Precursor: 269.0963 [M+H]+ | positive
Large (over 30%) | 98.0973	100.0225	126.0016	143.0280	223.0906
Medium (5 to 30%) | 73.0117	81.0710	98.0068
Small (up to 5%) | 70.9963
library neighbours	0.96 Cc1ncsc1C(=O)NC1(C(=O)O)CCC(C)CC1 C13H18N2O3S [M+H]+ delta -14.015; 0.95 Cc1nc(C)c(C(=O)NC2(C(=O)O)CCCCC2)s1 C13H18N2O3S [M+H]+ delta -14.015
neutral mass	268.0882
formula	C12H16N2O3S
precursor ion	C12H17N2O3S+
fragments	223.0906 C11H15N2OS+, 143.0280 C5H7N2OS+, 126.0016 C5H4NOS+, 100.0225 C4H6NS+, 98.0973 C6H12N+
rdbe	6
groups	carboxylic acid; amide; thiazole
name	1-(4-methyl-1,3-thiazole-5-amido)cyclohexane-1-carboxylic acid
smiles	Cc1ncsc1C(=O)NC1(C(=O)O)CCCCC1
instrument	Bruker timsTOF Pro 2
collision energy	40 eV
ccs	164.1
